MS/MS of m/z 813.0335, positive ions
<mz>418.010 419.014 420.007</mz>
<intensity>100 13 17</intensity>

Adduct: [2M+Na]+
Formula: C15H13ClF3NO4S
Instrument: Bruker timsTOF Pro 2
Collision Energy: 20/40/60 eV combined
Ccs: 252.5
